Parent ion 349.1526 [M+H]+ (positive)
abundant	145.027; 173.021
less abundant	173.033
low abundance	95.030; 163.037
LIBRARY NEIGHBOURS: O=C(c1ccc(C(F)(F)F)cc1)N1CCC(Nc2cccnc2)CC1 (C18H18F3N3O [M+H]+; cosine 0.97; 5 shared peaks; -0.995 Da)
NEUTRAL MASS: 348.1449
CANDIDATE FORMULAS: C19H19F3N2O (+1.1 ppm), C13H21FN4O6 (+2.3 ppm), C12H22FN6O3P (-6.3 ppm), C9H23ClF2N8S (+8.7 ppm); 66 CHNOPSFCl formulas within 10 ppm
FORMULA: C19H19F3N2O
FRAGMENTS: 173.021 C8H4F3O+, 145.027 C7H4F3+
GROUPS: amide; aniline nitrogen; benzene ring; piperidine; trifluoromethyl
SMILES: O=C(c1ccc(C(F)(F)F)cc1)N1CCCC(Nc2ccccc2)C1
NAME: N-phenyl-1-[4-(trifluoromethyl)benzoyl]piperidin-3-amine
INSTRUMENT: Bruker timsTOF Pro 2
COLLISION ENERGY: 60 eV
CCS: 182.7
